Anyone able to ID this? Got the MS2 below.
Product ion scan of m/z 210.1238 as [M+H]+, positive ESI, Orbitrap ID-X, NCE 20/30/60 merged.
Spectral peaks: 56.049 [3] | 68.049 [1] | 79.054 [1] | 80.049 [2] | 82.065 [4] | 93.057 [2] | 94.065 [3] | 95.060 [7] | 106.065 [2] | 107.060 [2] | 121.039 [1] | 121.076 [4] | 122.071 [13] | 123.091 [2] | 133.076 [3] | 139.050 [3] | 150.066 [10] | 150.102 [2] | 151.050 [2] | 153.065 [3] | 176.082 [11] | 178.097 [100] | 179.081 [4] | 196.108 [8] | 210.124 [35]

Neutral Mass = 209.1164
Precursor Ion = C10H16N3O2+
Fragments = 178.097 C9H12N3O+; 176.082 C9H10N3O+; 122.071 C6H8N3+
Neutral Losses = CH4O (methanol) to 178.097, C4H8O2 (C4H8O2) to 122.071
Formula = C10H15N3O2
Rdbe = 5
Groups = ester; methoxy; secondary amine; piperidine; imidazole
Smiles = [nH]1c(C(=O)OC)cnc1C1CCNCC1
Name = methyl 2-(piperidin-4-yl)-1H-imidazole-4-carboxylate
